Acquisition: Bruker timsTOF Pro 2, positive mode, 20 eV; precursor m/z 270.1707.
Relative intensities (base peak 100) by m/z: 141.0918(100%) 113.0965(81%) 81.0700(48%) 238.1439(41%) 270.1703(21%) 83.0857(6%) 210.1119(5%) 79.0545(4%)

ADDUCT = [M+H]+
NEUTRAL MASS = 269.1627
FORMULA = C14H23NO4
RDBE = 4
SMILES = C1N(C(=O)C2(CCOC)CCC2)CCC1(C)C(=O)O
